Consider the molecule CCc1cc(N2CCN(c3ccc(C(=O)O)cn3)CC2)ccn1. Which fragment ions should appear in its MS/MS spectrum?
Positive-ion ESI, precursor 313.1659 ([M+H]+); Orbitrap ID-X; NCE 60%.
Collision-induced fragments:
STRONG: 121.0885; 140.0342; 149.1073; 163.0866; 191.0816 | MEDIUM: 134.0838; 135.0916; 145.0760; 176.0582 | WEAK: 107.0729; 122.0964; 147.0916
